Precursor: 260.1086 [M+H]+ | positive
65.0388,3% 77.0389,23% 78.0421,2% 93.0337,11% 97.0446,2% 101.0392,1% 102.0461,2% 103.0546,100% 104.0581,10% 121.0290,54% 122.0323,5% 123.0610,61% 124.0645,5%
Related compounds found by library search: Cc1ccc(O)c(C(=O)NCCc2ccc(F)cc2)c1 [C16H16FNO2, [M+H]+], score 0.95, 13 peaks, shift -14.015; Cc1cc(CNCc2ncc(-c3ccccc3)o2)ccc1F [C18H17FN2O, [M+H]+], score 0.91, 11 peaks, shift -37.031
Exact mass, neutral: 259.1009
Formulas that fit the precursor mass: C8H14FN7S (-0.8 ppm), C15H14FNO2 (+1.8 ppm), C18H13NO (+6.2 ppm); 17 CHNOPSFCl formulas within 10 ppm
Candidate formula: C15H14FNO2
Going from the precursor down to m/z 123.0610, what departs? C7H7NO2
What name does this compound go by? N-[2-(4-fluorophenyl)ethyl]-2-hydroxybenzamide
What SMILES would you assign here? O=C(NCCc1ccc(F)cc1)c1ccccc1O
Which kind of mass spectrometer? Bruker timsTOF Pro 2
Collision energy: 40 eV
Collision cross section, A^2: 156.6
